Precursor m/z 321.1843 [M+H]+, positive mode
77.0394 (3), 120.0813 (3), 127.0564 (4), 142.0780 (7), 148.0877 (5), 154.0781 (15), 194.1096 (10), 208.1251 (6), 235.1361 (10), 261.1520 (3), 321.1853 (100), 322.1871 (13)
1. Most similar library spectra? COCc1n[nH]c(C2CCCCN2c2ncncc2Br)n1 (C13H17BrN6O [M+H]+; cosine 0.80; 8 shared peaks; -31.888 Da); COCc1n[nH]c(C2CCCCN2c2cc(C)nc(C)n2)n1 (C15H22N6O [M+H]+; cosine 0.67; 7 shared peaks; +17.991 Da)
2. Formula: C15H21FN6O
3. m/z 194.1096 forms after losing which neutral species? C5H9N3O
4. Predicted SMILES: CCc1ncnc(N2CCCCC2c2nc(COC)n[nH]2)c1F
5. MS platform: Bruker timsTOF Pro 2
6. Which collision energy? 20/40/60 eV combined
7. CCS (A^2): 177.7
